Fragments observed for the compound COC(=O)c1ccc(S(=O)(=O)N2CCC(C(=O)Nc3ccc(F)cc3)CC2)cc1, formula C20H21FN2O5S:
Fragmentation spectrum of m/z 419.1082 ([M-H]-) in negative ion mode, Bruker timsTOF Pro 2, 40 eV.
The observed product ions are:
214.018 <100>
199.008 <18>
151.041 <36>
150.056 <81>
136.035 <2>
135.037 <45>
110.041 <8>
91.043 <6>
Collision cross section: 190.3
